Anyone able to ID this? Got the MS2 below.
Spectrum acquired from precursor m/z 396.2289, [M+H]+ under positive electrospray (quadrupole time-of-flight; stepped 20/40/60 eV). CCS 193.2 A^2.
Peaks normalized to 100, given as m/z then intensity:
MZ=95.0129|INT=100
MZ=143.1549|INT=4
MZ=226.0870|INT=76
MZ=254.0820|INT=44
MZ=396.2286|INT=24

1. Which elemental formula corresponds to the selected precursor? C23H30N3O3+
2. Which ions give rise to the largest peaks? 254.0820 C15H12NO3+; 226.0870 C14H12NO2+; 143.1549 C8H19N2+; 95.0129 C5H3O2+
3. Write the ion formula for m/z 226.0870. C14H12NO2+
4. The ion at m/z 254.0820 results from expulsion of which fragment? C8H18N2
5. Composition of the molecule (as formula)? C23H29N3O3
6. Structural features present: amide, tertiary amine, benzene ring, pyrrolidine, furan
7. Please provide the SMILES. CCN(CC)C1CCN(C(=O)C2Cc3ccccc3CN2C(=O)c2ccco2)C1
